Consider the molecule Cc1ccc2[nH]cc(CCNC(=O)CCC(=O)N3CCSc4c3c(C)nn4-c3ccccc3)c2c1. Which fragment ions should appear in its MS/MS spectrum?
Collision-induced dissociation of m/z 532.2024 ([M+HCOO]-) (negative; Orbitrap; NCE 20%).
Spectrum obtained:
strong (>30%): 255.1129 486.1962 [C27H28N5O2S-]
medium (5-30%): 44.9976 98.0242 [C4H4NO2-] 230.0746 [C12H12N3S-]
weak (<5%): 54.0237
